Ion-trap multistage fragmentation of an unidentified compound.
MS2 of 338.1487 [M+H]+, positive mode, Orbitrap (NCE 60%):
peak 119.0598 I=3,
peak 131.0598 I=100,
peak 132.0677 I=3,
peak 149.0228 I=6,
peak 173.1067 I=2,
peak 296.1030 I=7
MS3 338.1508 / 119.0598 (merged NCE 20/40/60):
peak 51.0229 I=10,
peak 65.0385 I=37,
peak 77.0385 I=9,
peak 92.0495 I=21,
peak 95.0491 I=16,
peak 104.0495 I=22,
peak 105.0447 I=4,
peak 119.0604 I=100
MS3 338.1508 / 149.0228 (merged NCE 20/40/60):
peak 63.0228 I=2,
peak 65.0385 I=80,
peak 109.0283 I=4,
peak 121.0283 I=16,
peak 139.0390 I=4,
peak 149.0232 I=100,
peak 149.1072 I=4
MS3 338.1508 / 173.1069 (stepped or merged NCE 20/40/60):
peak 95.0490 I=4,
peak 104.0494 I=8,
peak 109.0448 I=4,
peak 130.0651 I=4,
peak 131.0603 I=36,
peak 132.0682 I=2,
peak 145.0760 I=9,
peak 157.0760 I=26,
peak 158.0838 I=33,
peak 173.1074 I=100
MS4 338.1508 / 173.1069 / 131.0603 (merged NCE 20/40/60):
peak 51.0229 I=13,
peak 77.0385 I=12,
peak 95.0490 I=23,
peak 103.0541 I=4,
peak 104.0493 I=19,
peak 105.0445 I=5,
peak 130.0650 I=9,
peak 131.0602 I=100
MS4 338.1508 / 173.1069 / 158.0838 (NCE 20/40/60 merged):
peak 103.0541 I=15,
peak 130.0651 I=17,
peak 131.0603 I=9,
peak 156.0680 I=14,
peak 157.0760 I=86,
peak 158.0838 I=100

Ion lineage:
C19H20N3O3+, minus C12H13NO3 gives C7H7N2+
C19H20N3O3+, minus C11H15N3 gives C8H5O3+
C19H20N3O3+, minus C8H7NO3 gives C11H13N2+, minus C3H6 gives C8H7N2+
C19H20N3O3+, minus C8H7NO3 gives C11H13N2+, minus CH3 gives C10H10N2+
Predicted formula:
C19H19N3O3
Translate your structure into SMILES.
CC(C)n1cnc2cc(CNC(=O)c3ccc4c(c3)OCO4)ccc21
Record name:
N-{[1-(PROPAN-2-YL)-1H-1,3-BENZODIAZOL-5-YL]METHYL}-2H-1,3-BENZODIOXOLE-5-CARBOXAMIDE
